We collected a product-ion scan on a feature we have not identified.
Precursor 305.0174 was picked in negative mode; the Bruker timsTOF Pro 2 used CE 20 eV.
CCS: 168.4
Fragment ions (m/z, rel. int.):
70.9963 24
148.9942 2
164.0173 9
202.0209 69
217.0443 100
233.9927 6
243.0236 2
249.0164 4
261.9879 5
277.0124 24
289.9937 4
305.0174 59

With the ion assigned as [M-H]-, the free molecule has mass 305.0174 + 1.0073 = 306.0247.
Note: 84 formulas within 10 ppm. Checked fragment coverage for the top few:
C12H10N4O2S2 +0.5 ppm, 90%
C11H12ClFN2O3S +1.8 ppm, 90%
C10H12FN2O4PS +2.4 ppm, 50%
C7H5F3N8OS -4.0 ppm, 48%
C6H13Cl2FN6OS +4.6 ppm, 85%
Parsimony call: C12H10N4O2S2 (+0.5 ppm, RDBE 10) beats C11H12ClFN2O3S, which covers the fragments equally but needs more heteroatom kinds.
Explaining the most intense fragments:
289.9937 C11H6N4O2S2-, loss of a methyl radical (CH3)
164.0173 C8H6NOS-, loss of C4H3N3OS
The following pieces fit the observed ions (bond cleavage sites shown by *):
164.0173 *c1nc2ccc(OC)cc2s1
Spectrum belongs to N-(6-methoxy-1,3-benzothiazol-2-yl)-4-methyl-1,2,3-thiadiazole-5-carboxamide (C12H10N4O2S2); structure given as O=C(Nc1nc2ccc(OC)cc2s1)c1snnc1C.
